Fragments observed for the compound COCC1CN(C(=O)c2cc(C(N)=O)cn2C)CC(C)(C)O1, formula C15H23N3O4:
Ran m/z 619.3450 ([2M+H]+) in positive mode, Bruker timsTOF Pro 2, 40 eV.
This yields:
84.080(2.8)
125.073(3.1)
142.122(3.2)
151.051(41.4)
186.113(2.1)
267.171(3.1)
278.151(3.6)
293.150(2.9)
310.177(100.0)
